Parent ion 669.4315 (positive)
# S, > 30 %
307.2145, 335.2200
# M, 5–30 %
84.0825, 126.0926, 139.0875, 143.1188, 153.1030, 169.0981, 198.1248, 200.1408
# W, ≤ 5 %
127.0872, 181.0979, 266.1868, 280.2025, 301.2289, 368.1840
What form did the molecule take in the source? [2M+H]+
Mass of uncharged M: 334.2117
Determine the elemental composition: C16H26N6O2
Fragment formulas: 335.2200 C16H27N6O2+; 169.0981 C8H13N2O2+; 143.1188 C7H15N2O+; 126.0926 C7H12NO+; 84.0825 C5H10N+
What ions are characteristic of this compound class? 84.0825 = tetrahydropyridinium (piperidine type)
Report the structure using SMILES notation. CC(=O)NC1CCCN(C(=O)Cn2nnnc2C2CCCCC2)C1
MS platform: Bruker timsTOF Pro 2
CE: stepped 20/40/60 eV
Collision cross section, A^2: 260.7
